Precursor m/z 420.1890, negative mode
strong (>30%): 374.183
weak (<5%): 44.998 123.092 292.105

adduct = [M+HCOO]-
candidate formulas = C18H25N5O4 (+0.4 ppm), C16H33ClF2NO2P (+0.7 ppm), C20H32Cl2FN (+3.2 ppm); 30 CHNOPSFCl formulas within 5 ppm
formula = C18H25N5O4
precursor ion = C19H26N5O6-
fragments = 374.183 C18H24N5O4-
rdbe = 9
smiles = C1CCCC(n2nnnc2CNC(=O)c2cc(OC)c(OC)c(OC)c2)C1
instrument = Orbitrap ID-X
collision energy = NCE 20
